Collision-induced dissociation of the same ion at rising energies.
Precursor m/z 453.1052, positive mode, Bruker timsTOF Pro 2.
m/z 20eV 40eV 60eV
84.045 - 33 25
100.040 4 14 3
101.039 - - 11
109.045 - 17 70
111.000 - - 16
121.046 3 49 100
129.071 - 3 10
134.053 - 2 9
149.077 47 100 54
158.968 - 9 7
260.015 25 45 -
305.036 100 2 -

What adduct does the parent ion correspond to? [M+H]+. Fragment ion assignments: 149.077 C10H10F+, 121.046 C8H6F+, 109.045 C7H6F+, 100.040 C4H6NO2+, 84.045 C4H6NO+. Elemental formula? C21H22ClFN2O4S. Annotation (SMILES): O=S(=O)(c1ccccc1Cl)N1CCOC(C(=O)NC2(c3ccc(F)cc3)CCC2)C1.
